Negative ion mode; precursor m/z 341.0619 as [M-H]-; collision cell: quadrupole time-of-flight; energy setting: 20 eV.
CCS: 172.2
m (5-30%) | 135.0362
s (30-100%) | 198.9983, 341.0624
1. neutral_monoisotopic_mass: 342.0686
2. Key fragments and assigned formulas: 198.9983 C7H4FN2O2S-
3. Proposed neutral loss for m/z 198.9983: C7H10O3
4. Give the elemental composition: C14H15FN2O5S
5. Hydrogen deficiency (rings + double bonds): 8
6. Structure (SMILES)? N#Cc1ccc(S(=O)(=O)NCC2(C(=O)O)CCOCC2)cc1F
